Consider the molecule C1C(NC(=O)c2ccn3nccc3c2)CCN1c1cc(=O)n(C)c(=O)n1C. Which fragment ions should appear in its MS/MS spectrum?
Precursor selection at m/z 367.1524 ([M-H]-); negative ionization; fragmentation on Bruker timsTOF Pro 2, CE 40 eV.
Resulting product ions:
strong (>30%): 117.0451 [C7H5N2-] 200.0828 [C11H10N3O-]
medium (5-30%): 154.0618 [C6H8N3O2-] 159.0558 [C9H7N2O-] 160.0517 [C8H6N3O-] 163.0386 178.0620 [C8H8N3O2-] 185.0589
weak (<5%): 180.0780 [C8H10N3O2-]
CCS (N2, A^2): 194.5
